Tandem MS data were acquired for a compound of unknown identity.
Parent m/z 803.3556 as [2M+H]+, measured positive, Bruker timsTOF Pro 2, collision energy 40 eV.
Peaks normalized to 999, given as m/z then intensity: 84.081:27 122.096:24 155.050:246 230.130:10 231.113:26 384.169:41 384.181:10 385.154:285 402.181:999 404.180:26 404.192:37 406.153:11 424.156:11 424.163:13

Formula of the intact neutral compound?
C24H23N3O3
Structure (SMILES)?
NC(=O)c1ccc(C(=O)N2CCCC(NC(=O)c3ccc4ccccc4c3)C2)cc1
